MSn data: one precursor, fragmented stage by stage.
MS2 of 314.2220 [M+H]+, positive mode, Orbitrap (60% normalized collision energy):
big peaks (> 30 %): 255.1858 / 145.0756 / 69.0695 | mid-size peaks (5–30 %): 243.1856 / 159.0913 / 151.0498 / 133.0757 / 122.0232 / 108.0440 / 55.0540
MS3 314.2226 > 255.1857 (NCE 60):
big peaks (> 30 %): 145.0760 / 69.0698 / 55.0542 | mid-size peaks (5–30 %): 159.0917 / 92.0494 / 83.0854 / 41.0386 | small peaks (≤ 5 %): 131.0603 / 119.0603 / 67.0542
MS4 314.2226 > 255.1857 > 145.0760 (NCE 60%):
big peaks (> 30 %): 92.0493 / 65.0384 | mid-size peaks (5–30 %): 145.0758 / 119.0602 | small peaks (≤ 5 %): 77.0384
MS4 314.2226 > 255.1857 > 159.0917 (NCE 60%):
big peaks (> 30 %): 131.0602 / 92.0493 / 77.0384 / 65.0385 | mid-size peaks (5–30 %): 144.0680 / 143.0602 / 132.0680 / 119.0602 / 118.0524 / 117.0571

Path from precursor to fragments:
C19H28N3O+ -(C2H5NO)-> C17H23N2+ -(C8H14)-> C9H9N2+
C19H28N3O+ -(C2H5NO)-> C17H23N2+ -(C7H12)-> C10H11N2+
Based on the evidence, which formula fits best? C19H27N3O. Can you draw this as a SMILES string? CC(=O)NCCc1nc2ccccc2n1CCC1CCCCC1.
